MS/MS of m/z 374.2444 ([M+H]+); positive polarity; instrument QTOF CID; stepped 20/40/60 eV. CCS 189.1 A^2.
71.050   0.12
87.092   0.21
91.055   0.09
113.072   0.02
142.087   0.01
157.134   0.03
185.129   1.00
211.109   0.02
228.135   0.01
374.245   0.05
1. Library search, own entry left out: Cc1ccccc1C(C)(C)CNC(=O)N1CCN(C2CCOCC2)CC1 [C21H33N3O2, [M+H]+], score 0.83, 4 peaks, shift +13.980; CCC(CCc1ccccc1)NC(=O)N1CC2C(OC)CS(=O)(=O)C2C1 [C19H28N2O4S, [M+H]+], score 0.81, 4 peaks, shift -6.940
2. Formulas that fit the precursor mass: C16H34F3N3OS (-0.9 ppm), C21H31N3O3 (+1.6 ppm), C17H35F3NO2P (+3.7 ppm), C15H32N7O2P (+4.3 ppm), C17H27N9O (+8.8 ppm); 29 CHNOPSFCl formulas within 10 ppm
3. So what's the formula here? C21H31N3O3
4. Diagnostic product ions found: 91.055 = benzyl/tropylium
5. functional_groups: amide; urea; benzene ring; piperazine
6. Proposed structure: CCCC(Cc1ccccc1)NC(=O)N1CCN(C(=O)C2CCCO2)CC1
